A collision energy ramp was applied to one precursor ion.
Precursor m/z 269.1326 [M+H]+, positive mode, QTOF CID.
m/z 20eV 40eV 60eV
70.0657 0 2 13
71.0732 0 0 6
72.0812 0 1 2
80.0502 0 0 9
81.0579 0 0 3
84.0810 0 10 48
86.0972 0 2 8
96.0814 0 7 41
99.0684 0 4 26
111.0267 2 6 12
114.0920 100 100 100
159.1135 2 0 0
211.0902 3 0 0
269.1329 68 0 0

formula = C13H20N2O2S
smiles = C(=O)(CN1CCOC(C)C1)NCCc1cccs1
